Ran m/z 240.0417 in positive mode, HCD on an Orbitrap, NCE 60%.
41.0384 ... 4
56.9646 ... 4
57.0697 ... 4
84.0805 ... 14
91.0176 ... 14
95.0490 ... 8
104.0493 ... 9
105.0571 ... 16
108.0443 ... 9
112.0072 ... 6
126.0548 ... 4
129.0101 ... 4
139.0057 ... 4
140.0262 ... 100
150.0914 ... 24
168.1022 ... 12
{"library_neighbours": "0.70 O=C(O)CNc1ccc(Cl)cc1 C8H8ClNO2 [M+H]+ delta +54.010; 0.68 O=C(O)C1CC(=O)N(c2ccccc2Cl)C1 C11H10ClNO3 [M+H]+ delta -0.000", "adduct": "[M+H]+", "neutral_mass": "239.0349", "candidate_formulas": "C6H11Cl2N5O (+1.5 ppm), C7H8F3N3OS (+1.7 ppm), C11H10ClNO3 (-2.1 ppm), C5H10F4NO3P (+4.1 ppm); 10 CHNOPSFCl formulas within 5 ppm", "formula": "C11H10ClNO3", "fragments": "140.0262 C7H7ClN+, 112.0072 C6H5Cl+, 105.0571 C7H7N+, 104.0493 C7H6N+, 57.0697 C4H9+, 41.0384 C3H5+", "groups": "carboxylic acid; lactam; benzene ring; aryl chloride", "smiles": "O=C(O)C1CC(=O)N(c2cccc(Cl)c2)C1"}
